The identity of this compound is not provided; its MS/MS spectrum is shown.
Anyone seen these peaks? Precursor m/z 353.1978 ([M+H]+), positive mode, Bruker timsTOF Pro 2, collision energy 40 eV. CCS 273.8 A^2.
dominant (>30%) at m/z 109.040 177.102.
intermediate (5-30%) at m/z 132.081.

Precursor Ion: C20H25N4O2+
Fragments: 177.102 C10H13N2O+; 132.081 C9H10N+; 109.040 C5H5N2O+
Formula: C20H24N4O2
Name: 2-(1-cyclopentyl-5-methyl-1H-pyrazole-4-carbonyl)-1,2,3,4-tetrahydroisoquinoline-1-carboxamide
Smiles: Cc1c(C(=O)N2CCc3ccccc3C2C(N)=O)cnn1C1CCCC1
